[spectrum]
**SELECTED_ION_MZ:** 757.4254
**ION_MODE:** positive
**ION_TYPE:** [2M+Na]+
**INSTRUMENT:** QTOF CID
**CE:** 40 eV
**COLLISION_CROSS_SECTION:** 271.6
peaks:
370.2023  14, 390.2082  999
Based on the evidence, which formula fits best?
C18H27F2N5O
